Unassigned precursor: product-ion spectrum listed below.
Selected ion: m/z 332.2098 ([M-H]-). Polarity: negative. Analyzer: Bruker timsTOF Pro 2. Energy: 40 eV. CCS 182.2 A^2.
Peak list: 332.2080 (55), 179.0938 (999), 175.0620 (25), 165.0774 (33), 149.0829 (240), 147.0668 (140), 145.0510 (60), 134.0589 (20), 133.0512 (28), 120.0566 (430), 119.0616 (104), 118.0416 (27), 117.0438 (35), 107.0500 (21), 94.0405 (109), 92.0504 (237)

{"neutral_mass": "333.2165", "formula": "C17H27N5O2", "smiles": "C1CCC(N(C(=O)CN2CC(OC)C(c3c[nH]nn3)C2)C2CC2)C1"}
